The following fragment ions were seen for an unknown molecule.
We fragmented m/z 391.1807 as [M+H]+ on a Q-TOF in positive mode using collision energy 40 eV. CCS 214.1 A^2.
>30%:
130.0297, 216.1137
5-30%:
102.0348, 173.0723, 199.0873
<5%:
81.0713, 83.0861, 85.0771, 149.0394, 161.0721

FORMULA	C19H26N4O3S
SMILES	CN(C1CCCCC1)S(=O)(=O)N1CCN(C(=O)c2cccc(C#N)c2)CC1
